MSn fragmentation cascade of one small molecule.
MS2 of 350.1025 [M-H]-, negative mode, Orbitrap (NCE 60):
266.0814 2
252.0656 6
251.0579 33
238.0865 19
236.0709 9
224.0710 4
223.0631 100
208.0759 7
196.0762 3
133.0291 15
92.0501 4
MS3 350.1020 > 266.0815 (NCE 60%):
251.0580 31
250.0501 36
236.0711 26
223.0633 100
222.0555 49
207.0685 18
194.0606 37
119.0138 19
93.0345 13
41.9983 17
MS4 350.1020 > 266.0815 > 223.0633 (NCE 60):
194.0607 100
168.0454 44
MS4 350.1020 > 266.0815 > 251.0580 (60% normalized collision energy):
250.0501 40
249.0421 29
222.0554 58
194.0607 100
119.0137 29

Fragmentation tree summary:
C20H16NO5- -(C4H4O2)-> C16H12NO3- -(C2H3O)-> C14H9NO2-
C20H16NO5- -(C4H4O2)-> C16H12NO3- -(CH3)-> C15H9NO3-
Q: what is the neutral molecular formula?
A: C20H17NO5
Q: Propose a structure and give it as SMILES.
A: C#CCOc1ccc(C=CC(=O)Nc2ccccc2C(=O)O)cc1OC
